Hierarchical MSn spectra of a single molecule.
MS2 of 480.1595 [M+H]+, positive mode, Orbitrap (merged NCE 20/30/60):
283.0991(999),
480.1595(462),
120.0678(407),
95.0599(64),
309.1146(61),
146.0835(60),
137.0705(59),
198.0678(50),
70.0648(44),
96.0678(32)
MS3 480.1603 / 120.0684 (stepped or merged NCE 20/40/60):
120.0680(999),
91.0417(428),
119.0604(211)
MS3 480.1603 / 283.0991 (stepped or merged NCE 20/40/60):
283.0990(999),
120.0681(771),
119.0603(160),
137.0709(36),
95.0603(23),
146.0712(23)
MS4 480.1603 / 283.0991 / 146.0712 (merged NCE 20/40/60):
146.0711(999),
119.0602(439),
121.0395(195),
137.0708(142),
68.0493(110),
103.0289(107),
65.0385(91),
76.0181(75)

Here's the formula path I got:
C25H24ClFN5O2+, minus C10H12ClNO gives C15H12FN4O+
Empirical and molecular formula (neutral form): C25H23ClFN5O2. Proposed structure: Fc1cccc(-c2noc(-c3ccc(N4CCN(CCOc5ccc(Cl)cc5)CC4)nc3)n2)c1.
